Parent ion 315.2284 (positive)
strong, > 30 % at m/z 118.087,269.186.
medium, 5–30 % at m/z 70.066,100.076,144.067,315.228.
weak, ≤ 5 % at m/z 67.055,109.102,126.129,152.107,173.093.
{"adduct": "[M+H]+", "neutral_mass": "314.2206", "candidate_formulas": "C16H30N2O4 (+1.8 ppm), C16H31ClN4 (-8.3 ppm), C11H28F2N6O2 (-9.7 ppm); 10 CHNOPSFCl formulas within 10 ppm", "formula": "C16H30N2O4", "neutral_losses": "C2H6O (ethanol) to 269.186", "diagnostic_ions": "100.076 = methylene-morpholinium", "smiles": "CCOC(CCNC(=O)N1CCOCC1CO)C1CCCC1", "instrument": "Bruker timsTOF Pro 2", "collision_energy": "stepped 20/40/60 eV", "ccs": "176.5"}
